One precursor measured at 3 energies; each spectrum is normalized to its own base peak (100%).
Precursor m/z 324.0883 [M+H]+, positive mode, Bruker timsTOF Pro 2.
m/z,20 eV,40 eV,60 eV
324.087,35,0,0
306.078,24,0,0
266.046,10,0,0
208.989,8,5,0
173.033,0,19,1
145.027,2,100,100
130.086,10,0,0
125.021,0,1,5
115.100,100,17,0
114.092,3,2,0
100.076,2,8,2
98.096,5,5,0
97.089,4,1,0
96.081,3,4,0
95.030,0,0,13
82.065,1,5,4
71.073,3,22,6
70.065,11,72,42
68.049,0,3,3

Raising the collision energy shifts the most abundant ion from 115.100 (C6H13NO+) to 145.027 (C7H4F3+).
Formula: C13H16F3NO3S
Smiles: CC1CN(S(=O)(=O)c2ccc(C(F)(F)F)cc2)CC(C)O1
